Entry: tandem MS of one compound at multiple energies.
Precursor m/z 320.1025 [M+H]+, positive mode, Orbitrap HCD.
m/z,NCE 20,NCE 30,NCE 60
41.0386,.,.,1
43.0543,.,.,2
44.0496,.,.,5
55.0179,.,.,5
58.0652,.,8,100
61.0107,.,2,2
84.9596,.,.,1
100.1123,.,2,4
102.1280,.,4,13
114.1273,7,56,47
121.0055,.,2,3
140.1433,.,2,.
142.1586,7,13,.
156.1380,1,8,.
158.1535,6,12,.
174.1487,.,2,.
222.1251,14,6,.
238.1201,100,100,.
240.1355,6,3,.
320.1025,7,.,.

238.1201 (C9H21NO4P+) dominates at low energy and 58.0652 (C3H8N+) at high energy.
Formula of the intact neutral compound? C9H23NO7P2. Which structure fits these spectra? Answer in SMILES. CCCCCN(C)CCC(O)(P(=O)(O)O)P(=O)(O)O. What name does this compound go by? Ibandronic Acid.
